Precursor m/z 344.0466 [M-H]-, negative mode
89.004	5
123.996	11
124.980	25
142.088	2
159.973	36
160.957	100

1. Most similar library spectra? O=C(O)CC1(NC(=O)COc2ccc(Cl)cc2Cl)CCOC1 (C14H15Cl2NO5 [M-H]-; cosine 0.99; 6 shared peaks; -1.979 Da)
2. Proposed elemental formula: C15H17Cl2NO4
3. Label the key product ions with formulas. 160.957 C6H3Cl2O-; 124.980 C6H2ClO-; 89.004 C6HO-
4. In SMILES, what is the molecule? O=C(COc1ccc(Cl)cc1Cl)NCC1(C(=O)O)CCCC1
5. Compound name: 1-{[2-(2,4-dichlorophenoxy)acetamido]methyl}cyclopentane-1-carboxylic acid
6. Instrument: Bruker timsTOF Pro 2
7. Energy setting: 60 eV
8. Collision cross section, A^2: 179.4
